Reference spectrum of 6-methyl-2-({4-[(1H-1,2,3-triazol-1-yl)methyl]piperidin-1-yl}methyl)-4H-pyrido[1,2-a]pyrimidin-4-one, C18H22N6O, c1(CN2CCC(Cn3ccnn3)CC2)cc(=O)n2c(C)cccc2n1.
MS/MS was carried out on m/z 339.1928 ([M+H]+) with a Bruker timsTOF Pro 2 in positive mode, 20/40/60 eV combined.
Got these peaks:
92.0501 83
98.0969 35 C6H12N+
119.0617 57 C7H7N2+
145.0766 400 C9H9N2+
147.0915 39 C9H11N2+
173.0716 999 C10H9N2O+
270.1609 186 C16H20N3O+
339.1934 312 C18H23N6O+
Ion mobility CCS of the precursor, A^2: 177.5
